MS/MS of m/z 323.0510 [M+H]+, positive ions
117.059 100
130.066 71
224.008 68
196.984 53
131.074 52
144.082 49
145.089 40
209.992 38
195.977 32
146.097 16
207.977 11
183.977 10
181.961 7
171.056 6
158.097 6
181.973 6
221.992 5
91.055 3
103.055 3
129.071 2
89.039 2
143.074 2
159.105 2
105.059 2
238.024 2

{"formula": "C13H15BrN4O", "smiles": "O=c1nc(CN2CCCCc3cc(Br)ccc32)[nH][nH]1", "instrument": "Bruker timsTOF Pro 2", "collision_energy": "60 eV", "ccs": "165.5"}
